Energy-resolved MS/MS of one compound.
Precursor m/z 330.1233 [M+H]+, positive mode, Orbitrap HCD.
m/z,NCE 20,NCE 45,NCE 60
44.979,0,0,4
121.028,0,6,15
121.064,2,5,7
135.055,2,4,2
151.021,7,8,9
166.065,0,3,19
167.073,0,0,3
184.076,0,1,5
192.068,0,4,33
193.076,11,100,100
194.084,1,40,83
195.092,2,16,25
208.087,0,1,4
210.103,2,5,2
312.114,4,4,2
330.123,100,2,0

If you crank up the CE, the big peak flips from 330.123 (C20H16N3O2+) to 193.076 (C13H9N2+).
Fragments: 195.092 C13H11N2+; 194.084 C13H10N2+; 193.076 C13H9N2+; 192.068 C13H8N2+; 121.028 C7H5O2+
Formula: C20H15N3O2
Smiles: O=C(NNc1c2ccccc2nc2ccccc12)c1ccc(O)cc1
